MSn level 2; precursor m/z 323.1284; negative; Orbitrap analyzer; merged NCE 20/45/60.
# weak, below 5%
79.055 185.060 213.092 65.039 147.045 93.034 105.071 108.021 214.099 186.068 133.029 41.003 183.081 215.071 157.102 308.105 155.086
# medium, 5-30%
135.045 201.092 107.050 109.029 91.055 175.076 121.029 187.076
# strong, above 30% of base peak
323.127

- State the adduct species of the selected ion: [M-H]-
- Determine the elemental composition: C20H20O4
- What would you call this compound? Glabridin
- Annotated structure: CC1(C)C=Cc2c(ccc3c2OCC(c2ccc(O)cc2O)C3)O1
- In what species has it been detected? Glycyrrhiza glabra, Glycyrrhiza inflata, Glycyrrhiza uralensis
